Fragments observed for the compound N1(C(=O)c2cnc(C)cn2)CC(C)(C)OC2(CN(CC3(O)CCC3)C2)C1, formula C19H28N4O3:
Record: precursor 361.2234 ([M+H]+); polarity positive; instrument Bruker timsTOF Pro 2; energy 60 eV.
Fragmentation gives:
Mz 65.039 Int 5 (C5H5+) / Mz 66.034 Int 9 (C4H4N+) / Mz 67.055 Int 30 (C5H7+) / Mz 68.050 Int 9 (C4H6N+) / Mz 77.039 Int 5 (C6H5+) / Mz 79.054 Int 5 (C6H7+) / Mz 80.050 Int 6 (C5H6N+) / Mz 82.065 Int 5 (C5H8N+) / Mz 84.081 Int 4 (C5H10N+) / Mz 93.045 Int 100 (C5H5N2+) / Mz 96.081 Int 17 (C6H10N+) / Mz 106.065 Int 3 (C7H8N+) / Mz 121.040 Int 11 (C6H5N2O+) / Mz 122.097 Int 3 (C8H12N+) / Mz 124.075 Int 5 (C7H10NO+) / Mz 133.077 Int 5 (C8H9N2+) / Mz 145.076 Int 5 / Mz 174.103 Int 4 (C10H12N3+) / Mz 176.082 Int 4 (C9H10N3O+) / Mz 190.097 Int 4 (C10H12N3O+)
Ion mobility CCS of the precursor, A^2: 192.9
